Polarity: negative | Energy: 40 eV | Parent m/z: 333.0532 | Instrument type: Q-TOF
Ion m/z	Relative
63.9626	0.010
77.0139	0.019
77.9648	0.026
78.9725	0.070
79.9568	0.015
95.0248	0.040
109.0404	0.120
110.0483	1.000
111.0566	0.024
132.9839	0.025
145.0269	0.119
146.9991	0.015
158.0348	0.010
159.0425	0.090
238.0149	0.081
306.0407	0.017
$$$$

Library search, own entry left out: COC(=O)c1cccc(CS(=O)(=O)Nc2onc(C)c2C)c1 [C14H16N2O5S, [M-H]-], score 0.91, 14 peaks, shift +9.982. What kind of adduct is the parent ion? [M-H]-. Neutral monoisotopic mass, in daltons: 334.0599. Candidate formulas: C13H13F3N2O3S (+1.7 ppm), C11H15F4O5P (+3.5 ppm), C13H8F2N6O3 (-6.3 ppm), C11H17ClF2O7 (-7.8 ppm), C13H19ClN2O2S2 (+8.5 ppm); 107 CHNOPSFCl formulas within 10 ppm. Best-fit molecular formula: C13H13F3N2O3S. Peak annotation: 159.0425 C8H6F3-, 145.0269 C7H4F3-, 110.0483 C5H6N2O-, 109.0404 C5H5N2O-, 78.9725 HNO2S-. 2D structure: Cc1noc(NS(=O)(=O)Cc2ccccc2C(F)(F)F)c1C.
